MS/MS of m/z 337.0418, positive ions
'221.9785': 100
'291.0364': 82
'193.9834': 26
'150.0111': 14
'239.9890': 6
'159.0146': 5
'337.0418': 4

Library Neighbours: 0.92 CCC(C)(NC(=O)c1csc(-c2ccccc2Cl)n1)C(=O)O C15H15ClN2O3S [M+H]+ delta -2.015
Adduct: [M+H]+
Formula: C15H13ClN2O3S
Smiles: O=C(NC1(C(=O)O)CCC1)c1csc(-c2ccc(Cl)cc2)n1
Instrument: Bruker timsTOF Pro 2
Collision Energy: 20/40/60 eV combined
Ccs: 179.7
